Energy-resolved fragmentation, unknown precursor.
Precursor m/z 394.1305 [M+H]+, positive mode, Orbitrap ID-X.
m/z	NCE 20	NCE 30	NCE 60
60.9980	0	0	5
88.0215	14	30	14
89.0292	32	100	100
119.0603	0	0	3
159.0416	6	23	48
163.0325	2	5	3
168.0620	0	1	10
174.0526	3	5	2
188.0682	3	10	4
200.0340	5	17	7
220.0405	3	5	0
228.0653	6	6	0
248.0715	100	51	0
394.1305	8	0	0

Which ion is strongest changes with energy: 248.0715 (C11H13F3NS+) at the low end, 89.0292 (C3H7NS+) at the high end.
FRAGMENTS: 248.0715 C11H13F3NS+; 168.0620 C9H8F2N+; 159.0416 C8H6F3+; 89.0292 C3H7NS+; 88.0215 C3H6NS+
FORMULA: C18H18F3N5S
SMILES: FC(F)(F)c1ccccc1CNCCCSc1nnnn1-c1ccccc1
